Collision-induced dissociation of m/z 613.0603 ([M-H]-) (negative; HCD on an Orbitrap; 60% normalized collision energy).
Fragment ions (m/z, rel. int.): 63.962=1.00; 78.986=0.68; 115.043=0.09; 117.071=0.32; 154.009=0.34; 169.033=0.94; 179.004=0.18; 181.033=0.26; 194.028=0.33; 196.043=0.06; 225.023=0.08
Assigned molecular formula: C29H24Cl2N2O7S. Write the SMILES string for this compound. CS(=O)(=O)c1cccc(CC(NC(=O)c2c(Cl)cc3c(c2Cl)CCN(C(=O)c2ccc4ccoc4c2)C3)C(=O)O)c1. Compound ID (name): Lifitegrast.
